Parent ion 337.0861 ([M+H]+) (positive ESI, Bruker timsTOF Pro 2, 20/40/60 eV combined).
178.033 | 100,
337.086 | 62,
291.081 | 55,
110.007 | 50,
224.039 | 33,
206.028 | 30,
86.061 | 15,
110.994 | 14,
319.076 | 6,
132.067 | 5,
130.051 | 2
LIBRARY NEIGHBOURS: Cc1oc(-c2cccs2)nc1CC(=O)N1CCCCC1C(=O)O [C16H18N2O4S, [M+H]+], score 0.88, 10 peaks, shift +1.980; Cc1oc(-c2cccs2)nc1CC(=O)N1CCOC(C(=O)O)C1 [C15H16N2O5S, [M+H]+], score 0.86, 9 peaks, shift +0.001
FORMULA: C15H16N2O5S
FRAGMENTS: 319.076 C15H15N2O4S+; 291.081 C14H15N2O3S+; 206.028 C10H8NO2S+; 178.033 C9H8NOS+; 132.067 C5H10NO3+; 110.994 C4HNO3+; 86.061 C4H8NO+
GROUPS: carboxylic acid; amide; morpholine; thiophene
SMILES: Cc1oc(-c2cccs2)nc1CC(=O)N1CCOCC1C(=O)O
NAME: 4-{2-[5-methyl-2-(thiophen-2-yl)-1,3-oxazol-4-yl]acetyl}morpholine-3-carboxylic acid
